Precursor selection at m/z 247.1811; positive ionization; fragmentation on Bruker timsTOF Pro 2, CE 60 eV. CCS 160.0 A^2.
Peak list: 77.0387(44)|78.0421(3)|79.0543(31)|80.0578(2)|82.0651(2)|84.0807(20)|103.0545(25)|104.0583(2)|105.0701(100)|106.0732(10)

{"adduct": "[M+H]+", "formula": "C15H22N2O", "smiles": "CNCC1CCCN1C(=O)Cc1cccc(C)c1"}
